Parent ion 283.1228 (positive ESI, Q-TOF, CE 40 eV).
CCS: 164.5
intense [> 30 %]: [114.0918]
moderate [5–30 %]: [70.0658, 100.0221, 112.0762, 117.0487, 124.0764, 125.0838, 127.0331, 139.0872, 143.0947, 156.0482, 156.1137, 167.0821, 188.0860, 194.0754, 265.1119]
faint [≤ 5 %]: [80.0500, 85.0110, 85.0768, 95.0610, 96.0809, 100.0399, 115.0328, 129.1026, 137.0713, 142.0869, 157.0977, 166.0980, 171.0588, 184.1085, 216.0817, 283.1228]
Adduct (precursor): [M+H]+. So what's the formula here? C12H18N4O2S. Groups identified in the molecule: lactam; alcohol; aniline nitrogen. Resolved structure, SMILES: O=C1C(Nc2nc(C3CC3)ns2)CCCN1CCO.
